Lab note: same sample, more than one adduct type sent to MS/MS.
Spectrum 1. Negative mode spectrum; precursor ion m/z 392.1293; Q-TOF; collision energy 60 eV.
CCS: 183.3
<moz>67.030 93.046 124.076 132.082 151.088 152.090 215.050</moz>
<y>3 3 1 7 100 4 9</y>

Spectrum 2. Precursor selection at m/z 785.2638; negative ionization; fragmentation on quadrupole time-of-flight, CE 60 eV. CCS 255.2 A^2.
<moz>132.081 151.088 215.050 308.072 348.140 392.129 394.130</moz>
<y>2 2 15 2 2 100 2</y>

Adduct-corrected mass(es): 393.1366 from 392.1293 as [M-H]-, 393.1355 from 785.2638 as [2M-H]-.
{"formula": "C18H23N3O5S", "fragments": "from the [M-H]- precursor, 151.088 C8H11N2O-; 132.082 C9H10N-", "name": "2-methyl-3-{4-[1-(oxan-4-yl)-1H-pyrazole-4-sulfonamido]phenyl}propanoic acid", "smiles": "CC(Cc1ccc(NS(=O)(=O)c2cnn(C3CCOCC3)c2)cc1)C(=O)O"}
